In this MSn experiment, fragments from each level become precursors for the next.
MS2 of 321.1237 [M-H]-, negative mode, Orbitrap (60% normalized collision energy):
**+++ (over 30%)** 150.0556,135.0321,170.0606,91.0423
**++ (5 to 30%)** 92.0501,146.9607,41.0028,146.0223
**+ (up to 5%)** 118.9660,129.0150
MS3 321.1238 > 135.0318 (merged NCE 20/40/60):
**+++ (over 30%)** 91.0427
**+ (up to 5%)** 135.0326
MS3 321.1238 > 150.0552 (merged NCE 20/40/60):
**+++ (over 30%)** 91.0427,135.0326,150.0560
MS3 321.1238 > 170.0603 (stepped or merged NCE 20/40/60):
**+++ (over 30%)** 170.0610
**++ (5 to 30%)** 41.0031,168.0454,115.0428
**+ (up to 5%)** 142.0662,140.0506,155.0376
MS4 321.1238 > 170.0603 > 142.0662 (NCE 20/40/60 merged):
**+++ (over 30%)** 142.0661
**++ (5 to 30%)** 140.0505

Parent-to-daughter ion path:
C19H17N2O3- -(C12H12NO)-> C7H5NO2-
C19H17N2O3- -(C11H9NO)-> C8H8NO2-
C19H17N2O3- -(C8H9NO2)-> C11H8NO- -(CO)-> C10H8N-
- Formula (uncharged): C19H18N2O3
- Assigned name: METHYL 3-[3-(1H-INDOL-4-YL)PROPANAMIDO]BENZOATE
- Which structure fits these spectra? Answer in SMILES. COC(=O)c1cccc(NC(=O)CCc2cccc3[nH]ccc23)c1
